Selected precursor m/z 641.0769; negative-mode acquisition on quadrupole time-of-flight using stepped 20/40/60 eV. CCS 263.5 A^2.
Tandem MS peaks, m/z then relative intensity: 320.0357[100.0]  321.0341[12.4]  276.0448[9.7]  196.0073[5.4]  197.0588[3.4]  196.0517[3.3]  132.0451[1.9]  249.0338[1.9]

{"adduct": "[2M-H]-", "neutral_mass": "321.0419", "formula": "C13H11N3O5S", "smiles": "CS(=O)(=O)c1cc(NC(=O)c2cncnc2)cc(C(=O)O)c1", "name": "3-methanesulfonyl-5-(pyrimidine-5-amido)benzoic acid"}
